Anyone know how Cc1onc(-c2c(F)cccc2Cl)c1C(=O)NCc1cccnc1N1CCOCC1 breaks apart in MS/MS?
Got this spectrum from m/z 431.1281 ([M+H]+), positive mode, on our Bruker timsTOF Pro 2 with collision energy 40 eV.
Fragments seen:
238.0074 0.05 C11H6ClFNO2+ / 195.9969 0.33 C9H4ClFNO+ / 177.1031 1.00 / 165.1030 0.42 / 149.1080 0.19 / 149.0719 0.19 / 147.0924 0.05 / 134.0839 0.07 C8H10N2+ / 133.0768 0.09 / 121.0765 0.23 C7H9N2+ / 92.0498 0.04 C6H6N+
CCS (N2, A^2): 198.9
